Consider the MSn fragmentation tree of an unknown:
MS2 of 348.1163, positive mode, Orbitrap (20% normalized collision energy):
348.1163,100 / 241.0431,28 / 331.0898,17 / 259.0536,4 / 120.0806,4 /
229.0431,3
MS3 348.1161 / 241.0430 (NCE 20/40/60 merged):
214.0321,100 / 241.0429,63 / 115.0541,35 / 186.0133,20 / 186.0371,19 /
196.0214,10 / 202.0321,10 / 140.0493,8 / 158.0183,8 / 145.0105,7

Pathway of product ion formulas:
C20H18N3OS+, minus C7H9N gives C13H9N2OS+
1. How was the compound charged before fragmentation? [M+H]+
2. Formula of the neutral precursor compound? C20H17N3OS
3. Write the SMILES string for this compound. Cc1cccc(NCc2nc3scc(-c4ccccc4)c3c(=O)[nH]2)c1
